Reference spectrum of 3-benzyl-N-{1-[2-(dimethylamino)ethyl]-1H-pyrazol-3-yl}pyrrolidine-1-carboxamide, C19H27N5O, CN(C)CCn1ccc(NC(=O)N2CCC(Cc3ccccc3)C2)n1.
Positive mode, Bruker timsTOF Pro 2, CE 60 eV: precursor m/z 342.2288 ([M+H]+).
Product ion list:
72.0816 <100> [C4H10N+] 70.0658 <14> [C4H8N+] 91.0549 <10> [C7H7+] 117.0703 <7> [C9H9+]
